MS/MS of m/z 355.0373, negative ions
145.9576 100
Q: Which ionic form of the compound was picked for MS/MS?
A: [M-H]-
Q: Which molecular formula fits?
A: C14H14Cl2N4O3
Q: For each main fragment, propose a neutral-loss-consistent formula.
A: 145.9576 C5H2Cl2N-
Q: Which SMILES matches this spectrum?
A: Cc1noc(C2OCCC2CNC(=O)c2c(Cl)cncc2Cl)n1
Q: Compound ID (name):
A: 3,5-dichloro-N-{[(2S,3S)-2-(3-methyl-1,2,4-oxadiazol-5-yl)oxolan-3-yl]methyl}pyridine-4-carboxamide
Q: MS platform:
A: Bruker timsTOF Pro 2
Q: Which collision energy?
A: 20 eV
Q: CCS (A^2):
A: 200.3
